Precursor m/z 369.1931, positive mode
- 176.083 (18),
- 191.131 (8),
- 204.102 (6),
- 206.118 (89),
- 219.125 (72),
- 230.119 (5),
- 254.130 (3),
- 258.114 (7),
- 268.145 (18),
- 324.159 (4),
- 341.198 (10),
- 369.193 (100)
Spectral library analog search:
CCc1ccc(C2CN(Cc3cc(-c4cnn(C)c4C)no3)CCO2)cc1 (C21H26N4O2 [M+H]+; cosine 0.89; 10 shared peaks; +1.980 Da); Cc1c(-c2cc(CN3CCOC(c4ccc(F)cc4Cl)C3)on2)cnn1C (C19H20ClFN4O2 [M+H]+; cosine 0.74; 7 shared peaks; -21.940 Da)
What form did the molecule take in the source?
[M+H]+
Possible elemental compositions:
C13H24N10OS (+0.8 ppm), C20H24N4O3 (+2.7 ppm), C16H28F3N2O2P (+4.8 ppm), C18H34Cl2O3 (-7.3 ppm), C13H29N4O6P (+9.1 ppm); 58 CHNOPSFCl formulas within 10 ppm
Deduce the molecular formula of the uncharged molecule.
C20H24N4O3
SMILES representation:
COc1cccc(C2CN(Cc3cc(-c4cnn(C)c4C)no3)CCO2)c1
Name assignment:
4-{[3-(1,5-dimethyl-1H-pyrazol-4-yl)-1,2-oxazol-5-yl]methyl}-2-(3-methoxyphenyl)morpholine
Instrument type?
Bruker timsTOF Pro 2
Energy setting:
20 eV
Collision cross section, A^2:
201.6
